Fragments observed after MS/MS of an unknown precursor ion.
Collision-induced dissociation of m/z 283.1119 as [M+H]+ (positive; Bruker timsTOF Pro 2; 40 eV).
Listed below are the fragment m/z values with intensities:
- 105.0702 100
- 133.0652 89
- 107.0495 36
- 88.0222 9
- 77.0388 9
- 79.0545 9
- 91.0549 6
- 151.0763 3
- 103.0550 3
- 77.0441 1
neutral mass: 282.1038
precursor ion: C13H19N2O3S+
diagnostic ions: 91.0549 = benzyl/tropylium; 77.0388 = phenyl
formula: C13H18N2O3S
rdbe: 6
groups: amide, alcohol, secondary amine, thioether, benzene ring
smiles: O=C(NCc1ccccc1OCCO)C1CSCN1
